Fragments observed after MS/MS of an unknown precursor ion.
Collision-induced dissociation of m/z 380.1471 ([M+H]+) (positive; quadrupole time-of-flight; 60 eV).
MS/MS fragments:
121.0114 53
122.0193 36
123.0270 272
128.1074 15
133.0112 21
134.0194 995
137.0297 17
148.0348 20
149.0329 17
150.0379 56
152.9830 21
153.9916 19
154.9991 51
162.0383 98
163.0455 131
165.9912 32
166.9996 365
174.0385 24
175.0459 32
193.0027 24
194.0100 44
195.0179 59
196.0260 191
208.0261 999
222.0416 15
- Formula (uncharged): C18H25N3O2S2
- Structure, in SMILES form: C(C)(C)(C)C(=O)NC(C)C(=O)NCCc1ccc(-c2csc(C)n2)s1
